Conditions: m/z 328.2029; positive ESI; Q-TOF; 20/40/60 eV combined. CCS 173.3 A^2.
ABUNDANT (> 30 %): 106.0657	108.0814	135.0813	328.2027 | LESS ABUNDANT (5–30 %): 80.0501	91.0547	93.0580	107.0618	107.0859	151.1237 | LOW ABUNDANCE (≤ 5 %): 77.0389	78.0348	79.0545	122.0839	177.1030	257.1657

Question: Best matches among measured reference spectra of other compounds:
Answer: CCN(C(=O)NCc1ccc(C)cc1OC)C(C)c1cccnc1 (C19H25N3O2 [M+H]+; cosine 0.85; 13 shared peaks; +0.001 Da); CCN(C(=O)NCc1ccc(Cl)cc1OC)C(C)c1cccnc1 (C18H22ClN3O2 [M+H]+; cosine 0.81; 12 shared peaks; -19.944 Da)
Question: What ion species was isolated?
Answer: [M+H]+
Question: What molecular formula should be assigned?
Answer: C19H25N3O2
Question: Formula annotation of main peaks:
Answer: 135.0813 C9H11O+; 108.0814 C7H10N+; 106.0657 C7H8N+
Question: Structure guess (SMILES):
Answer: CCOc1ccccc1CNC(=O)N(CC)C(C)c1cccnc1
